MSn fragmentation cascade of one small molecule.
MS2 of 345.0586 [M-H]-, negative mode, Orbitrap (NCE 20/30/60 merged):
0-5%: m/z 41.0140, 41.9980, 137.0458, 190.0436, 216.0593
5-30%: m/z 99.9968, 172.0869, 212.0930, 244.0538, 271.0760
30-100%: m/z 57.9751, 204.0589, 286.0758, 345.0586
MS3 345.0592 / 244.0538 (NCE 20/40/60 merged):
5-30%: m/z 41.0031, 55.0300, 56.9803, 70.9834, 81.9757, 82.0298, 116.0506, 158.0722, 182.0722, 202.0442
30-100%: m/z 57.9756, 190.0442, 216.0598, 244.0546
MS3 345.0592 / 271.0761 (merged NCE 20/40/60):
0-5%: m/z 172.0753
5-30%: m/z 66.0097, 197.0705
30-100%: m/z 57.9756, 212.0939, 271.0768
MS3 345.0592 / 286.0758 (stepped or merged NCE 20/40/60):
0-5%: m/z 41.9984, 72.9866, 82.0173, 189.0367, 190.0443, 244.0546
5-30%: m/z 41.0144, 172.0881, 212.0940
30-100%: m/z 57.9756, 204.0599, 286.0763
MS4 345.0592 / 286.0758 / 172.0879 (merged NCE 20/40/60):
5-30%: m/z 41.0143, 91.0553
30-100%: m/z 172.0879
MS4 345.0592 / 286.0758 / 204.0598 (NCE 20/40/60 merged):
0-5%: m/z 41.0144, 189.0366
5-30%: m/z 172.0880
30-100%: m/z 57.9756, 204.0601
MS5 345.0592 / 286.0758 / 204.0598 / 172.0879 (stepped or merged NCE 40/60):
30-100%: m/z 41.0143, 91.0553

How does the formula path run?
C14H13N6OS2-, minus C2H3N3S gives C12H10N3OS-
C14H13N6OS2-, minus CHNS gives C13H12N5OS-, minus C3H2N2OS gives C10H10N3-
C14H13N6OS2-, minus CHNS gives C13H12N5OS-, minus C3H2N2O gives C10H10N3S-, minus S gives C10H10N3-
Q: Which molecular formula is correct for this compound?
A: C14H14N6OS2
Q: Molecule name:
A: 2-[(5-benzyl-4-methyl-4H-1,2,4-triazol-3-yl)sulfanyl]-N-(1,3,4-thiadiazol-2-yl)acetamide
Q: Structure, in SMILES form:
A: Cn1c(Cc2ccccc2)nnc1SCC(=O)Nc1nncs1
